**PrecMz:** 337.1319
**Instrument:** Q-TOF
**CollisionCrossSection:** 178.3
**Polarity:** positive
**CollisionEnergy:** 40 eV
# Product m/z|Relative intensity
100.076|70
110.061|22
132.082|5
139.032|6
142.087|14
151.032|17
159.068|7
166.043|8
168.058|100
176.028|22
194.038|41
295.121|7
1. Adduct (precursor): [M+H]+
2. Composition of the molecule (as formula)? C17H21ClN2O3
3. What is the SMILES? CC(=O)N1CCCC(O)(C(=O)N2CCc3cc(Cl)ccc3C2)C1
4. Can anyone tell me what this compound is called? 1-[3-(6-chloro-1,2,3,4-tetrahydroisoquinoline-2-carbonyl)-3-hydroxypiperidin-1-yl]ethan-1-one
